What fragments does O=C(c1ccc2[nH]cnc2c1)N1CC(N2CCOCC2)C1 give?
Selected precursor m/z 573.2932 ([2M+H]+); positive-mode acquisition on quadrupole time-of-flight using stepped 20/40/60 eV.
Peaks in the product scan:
- Major (> 30 %): 145.040 287.150
- Moderate (5–30 %): 126.092 174.067
- Minor (≤ 5 %): 174.070
CCS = 238.5
